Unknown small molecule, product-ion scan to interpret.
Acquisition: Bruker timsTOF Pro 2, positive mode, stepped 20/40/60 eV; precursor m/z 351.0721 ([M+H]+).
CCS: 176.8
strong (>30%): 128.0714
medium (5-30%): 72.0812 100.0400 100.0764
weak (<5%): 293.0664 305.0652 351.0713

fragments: 128.0714 C6H10NO2+, 100.0764 C5H10NO+, 100.0400 C4H6NO2+, 72.0812 C4H10N+
formula: C14H14ClF3N2O3
groups: lactone, amide, tertiary amine, benzene ring, trifluoromethyl, aryl chloride
name: N-[4-chloro-3-(trifluoromethyl)phenyl]-2-[methyl(2-oxooxolan-3-yl)amino]acetamide
smiles: N(C(=O)CN(C)C1CCOC1=O)c1ccc(Cl)c(C(F)(F)F)c1
